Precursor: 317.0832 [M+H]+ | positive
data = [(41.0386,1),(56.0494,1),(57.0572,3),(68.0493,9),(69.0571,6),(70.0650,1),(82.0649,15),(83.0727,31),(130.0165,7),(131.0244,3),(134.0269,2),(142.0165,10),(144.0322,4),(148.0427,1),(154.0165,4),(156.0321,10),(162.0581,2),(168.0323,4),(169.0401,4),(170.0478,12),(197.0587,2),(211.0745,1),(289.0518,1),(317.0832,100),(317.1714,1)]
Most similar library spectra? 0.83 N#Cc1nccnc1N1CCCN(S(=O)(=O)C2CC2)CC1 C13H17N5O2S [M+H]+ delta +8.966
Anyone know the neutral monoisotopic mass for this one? 316.0761
Candidate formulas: C11H17N4O3PS (+0.1 ppm), C12H17ClN4O2S (-0.5 ppm), C10H11ClF2N8 (-1.3 ppm), C10H13FN6O3S (+1.7 ppm), C7H18Cl2N8S (+2.2 ppm); 37 CHNOPSFCl formulas within 5 ppm
Give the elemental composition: C12H17ClN4O2S
Label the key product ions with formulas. 170.0478 C7H9ClN3+, 156.0321 C6H7ClN3+, 142.0165 C5H5ClN3+, 130.0165 C4H5ClN3+, 83.0727 C5H9N+, 82.0649 C5H8N+, 69.0571 C4H7N+, 68.0493 C4H6N+
Deduced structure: O=S(=O)(C1CC1)N1CCCN(c2ncc(Cl)cn2)CC1
MS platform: Orbitrap ID-X
Collision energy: NCE 20/45/60 merged
